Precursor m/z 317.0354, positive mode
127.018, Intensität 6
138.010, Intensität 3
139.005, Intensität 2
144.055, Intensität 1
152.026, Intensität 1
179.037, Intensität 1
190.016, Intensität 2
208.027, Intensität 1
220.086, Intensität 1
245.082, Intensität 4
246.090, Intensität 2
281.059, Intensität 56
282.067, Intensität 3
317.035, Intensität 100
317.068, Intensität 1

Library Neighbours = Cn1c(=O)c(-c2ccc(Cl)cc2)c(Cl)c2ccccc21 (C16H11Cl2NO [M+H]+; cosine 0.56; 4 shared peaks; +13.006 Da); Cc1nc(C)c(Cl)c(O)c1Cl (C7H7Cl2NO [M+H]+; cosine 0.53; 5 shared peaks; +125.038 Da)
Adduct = [M+H]+
Formula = C15H10Cl2N4
Rdbe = 12
Groups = aniline nitrogen; benzene ring; pyridine; pyrimidine; aryl chloride
Smiles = c1(Cl)cc(-c2ccnc(Nc3cccc(Cl)c3)n2)ccn1
Instrument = Orbitrap ID-X
Collision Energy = stepped or merged NCE 20/30/60
